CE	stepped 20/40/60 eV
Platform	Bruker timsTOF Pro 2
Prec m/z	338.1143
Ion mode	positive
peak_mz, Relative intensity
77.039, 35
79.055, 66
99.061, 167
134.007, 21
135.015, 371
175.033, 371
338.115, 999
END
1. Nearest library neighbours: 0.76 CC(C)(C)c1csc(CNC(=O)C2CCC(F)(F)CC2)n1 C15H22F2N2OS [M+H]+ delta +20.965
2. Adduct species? [M+H]+
3. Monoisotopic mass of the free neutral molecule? 337.1060
4. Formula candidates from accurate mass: C15H16FN3O5 (-1.1 ppm), C16H17F2N3OS (+2.9 ppm), C15H16F5NO2 (-9.2 ppm); 71 CHNOPSFCl formulas within 10 ppm
5. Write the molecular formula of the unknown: C16H17F2N3OS
6. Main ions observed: 99.061 C6H8F+
7. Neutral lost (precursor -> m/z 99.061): C10H10FN3OS
8. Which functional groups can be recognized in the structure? amide; pyridine; thiazole
9. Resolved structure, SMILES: O=C(NCc1nc(-c2ccccn2)cs1)C1(C(F)F)CCCC1
